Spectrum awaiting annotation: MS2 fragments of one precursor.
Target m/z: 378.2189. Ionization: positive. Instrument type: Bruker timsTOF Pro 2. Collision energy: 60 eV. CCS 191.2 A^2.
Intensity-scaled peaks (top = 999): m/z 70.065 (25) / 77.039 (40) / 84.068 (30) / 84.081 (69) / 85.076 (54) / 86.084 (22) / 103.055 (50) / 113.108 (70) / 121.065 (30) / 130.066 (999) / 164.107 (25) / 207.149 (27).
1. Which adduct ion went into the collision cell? [M+H]+
2. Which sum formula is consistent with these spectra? C23H27N3O2
3. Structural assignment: O=C(CCc1c[nH]c2ccccc12)N1CCN(CCOc2ccccc2)CC1
